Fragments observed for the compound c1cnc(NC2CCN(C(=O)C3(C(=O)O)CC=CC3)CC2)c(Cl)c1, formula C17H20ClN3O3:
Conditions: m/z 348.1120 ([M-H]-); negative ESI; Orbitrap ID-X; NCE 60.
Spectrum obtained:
small, ≤ 5 %: m/z 110.061, 126.011, 181.053
medium, 5–30 %: m/z 41.998, 153.022
large, > 30 %: m/z 91.030, 127.006, 210.080
